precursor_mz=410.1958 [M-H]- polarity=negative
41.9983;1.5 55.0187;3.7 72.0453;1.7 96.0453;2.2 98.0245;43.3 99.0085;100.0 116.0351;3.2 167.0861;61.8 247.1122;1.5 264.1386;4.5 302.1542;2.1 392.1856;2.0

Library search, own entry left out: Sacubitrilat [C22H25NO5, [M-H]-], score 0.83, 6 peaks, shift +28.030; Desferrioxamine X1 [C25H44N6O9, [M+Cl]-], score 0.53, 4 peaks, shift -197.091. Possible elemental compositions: C19H30ClN5O3 (-1.6 ppm), C12H26F5N7O3 (+3.3 ppm), C24H29NO5 (-3.6 ppm), C16H29F3N5O2P (+4.8 ppm); 40 CHNOPSFCl formulas within 5 ppm. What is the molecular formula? C24H29NO5. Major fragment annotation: 167.0861 C13H11-; 99.0085 C4H3O3-; 98.0245 C4H4NO2-. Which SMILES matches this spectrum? CCOC(=O)C(C)CC(Cc1ccc(-c2ccccc2)cc1)NC(=O)CCC(=O)O. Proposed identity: Sacubitril. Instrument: Orbitrap ID-X. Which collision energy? NCE 30.
